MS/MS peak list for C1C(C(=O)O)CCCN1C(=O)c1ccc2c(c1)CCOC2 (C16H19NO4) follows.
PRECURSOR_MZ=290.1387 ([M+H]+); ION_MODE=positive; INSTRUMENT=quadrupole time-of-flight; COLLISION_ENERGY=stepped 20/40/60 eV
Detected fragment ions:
m/z, Abund, Annotation
77.0394, 10, C6H5+
79.0551, 6, C6H7+
103.0546, 24, C8H7+
105.0704, 8, C8H9+
112.0762, 2, C6H10NO+
133.0653, 15, C9H9O+
161.0601, 100, C10H9O2+
272.1290, 6, C16H18NO3+
290.1395, 16, C16H20NO4+
Collision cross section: 167.8
